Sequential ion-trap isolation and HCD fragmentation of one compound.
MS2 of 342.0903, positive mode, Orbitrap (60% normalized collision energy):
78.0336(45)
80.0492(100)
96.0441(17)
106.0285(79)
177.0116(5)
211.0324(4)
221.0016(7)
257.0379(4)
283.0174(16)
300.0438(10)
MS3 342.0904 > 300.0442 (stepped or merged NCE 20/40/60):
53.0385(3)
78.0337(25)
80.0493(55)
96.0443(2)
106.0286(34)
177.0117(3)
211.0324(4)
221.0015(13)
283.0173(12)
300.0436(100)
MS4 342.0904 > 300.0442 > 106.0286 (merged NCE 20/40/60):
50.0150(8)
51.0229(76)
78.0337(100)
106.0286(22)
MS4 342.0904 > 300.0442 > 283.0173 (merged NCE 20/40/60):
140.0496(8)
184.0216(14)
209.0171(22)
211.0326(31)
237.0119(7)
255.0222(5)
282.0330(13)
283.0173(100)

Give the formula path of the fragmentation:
C17H16N3O3S+ -(C3H6)-> C14H10N3O3S+ -(C8H6N2O2S)-> C6H4NO+
C17H16N3O3S+ -(C3H6)-> C14H10N3O3S+ -(H3N)-> C14H7N2O3S+
Adduct: [M+H]+
Formula: C17H15N3O3S
Name: isopropyl 2-[(3-pyridinylcarbonyl)amino]-1,3-benzothiazole-6-carboxylate
Smiles: O=C(Nc1nc2ccc(C(=O)OC(C)C)cc2s1)c1cccnc1
